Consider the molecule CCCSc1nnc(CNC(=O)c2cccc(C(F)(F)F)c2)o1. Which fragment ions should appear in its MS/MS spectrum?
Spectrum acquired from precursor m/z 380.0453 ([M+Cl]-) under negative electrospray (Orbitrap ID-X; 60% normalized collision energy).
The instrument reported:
30-100%: 41.9980, 125.0712, 75.0268. 5-30%: 199.0711, 143.0277.
